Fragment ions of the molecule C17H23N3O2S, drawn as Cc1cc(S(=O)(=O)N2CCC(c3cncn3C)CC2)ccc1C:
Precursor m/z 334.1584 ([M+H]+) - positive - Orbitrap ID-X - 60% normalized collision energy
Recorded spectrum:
mz,intensity,formula
83.060,9,C4H7N2+
96.068,14,C5H8N2+
105.070,15,C8H9+
109.076,100,C6H9N2+
110.084,38,C6H10N2+
122.084,3,C7H10N2+
123.080,11,
123.091,42,C7H11N2+
133.076,20,C8H9N2+
136.087,4,C7H10N3+
137.095,3,C7H11N3+
137.107,18,C8H13N2+
150.102,5,C8H12N3+
164.118,12,C9H14N3+
169.032,10,C8H9O2S+
334.160,6,
